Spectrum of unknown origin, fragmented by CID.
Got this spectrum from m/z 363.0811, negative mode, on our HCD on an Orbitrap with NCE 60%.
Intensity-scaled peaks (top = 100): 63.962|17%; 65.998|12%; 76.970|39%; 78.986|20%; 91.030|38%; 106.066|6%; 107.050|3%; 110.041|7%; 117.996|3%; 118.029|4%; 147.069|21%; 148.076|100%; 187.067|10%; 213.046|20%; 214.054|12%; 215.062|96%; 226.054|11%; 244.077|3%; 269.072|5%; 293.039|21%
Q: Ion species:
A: [M-H]-
Q: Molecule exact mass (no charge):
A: 364.0893
Q: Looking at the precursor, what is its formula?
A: C17H16FN2O4S-
Q: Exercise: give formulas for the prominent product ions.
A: 148.076 C9H10NO-; 147.069 C9H9NO-; 76.970 CHO2S-
Q: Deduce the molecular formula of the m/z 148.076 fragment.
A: C9H10NO-
Q: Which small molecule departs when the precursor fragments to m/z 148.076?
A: C8H6FNO3S
Q: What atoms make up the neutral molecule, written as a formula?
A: C17H17FN2O4S
Q: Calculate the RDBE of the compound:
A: 10
Q: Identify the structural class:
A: Benzoxazinones
Q: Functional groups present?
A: lactam, aniline nitrogen, sulfonamide, benzene ring, aryl fluoride
Q: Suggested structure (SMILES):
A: CC1(C)Oc2cc(NS(C)(=O)=O)ccc2N(c2ccc(F)cc2)C1=O
